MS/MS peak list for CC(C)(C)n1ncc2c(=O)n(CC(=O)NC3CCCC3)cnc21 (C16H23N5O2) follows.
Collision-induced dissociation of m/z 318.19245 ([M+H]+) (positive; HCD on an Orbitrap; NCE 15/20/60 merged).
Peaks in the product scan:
m/z (Th)	INTENSITY	assignment
81.03343	0.021	C5H5O+
84.08079	0.025	C5H10N+
119.03530	0.025	C5H3N4+
120.01935	0.062	C5H2N3O+
135.09166	0.024
137.04597	0.085	C5H5N4O+
149.04593	0.526	C6H5N4O+
167.05658	0.485
177.04094	0.155	C7H5N4O2+
233.10342	1.000	C11H13N4O2+
247.07310	0.022
262.13002	0.233	C12H16N5O2+
318.19186	0.110	C16H24N5O2+
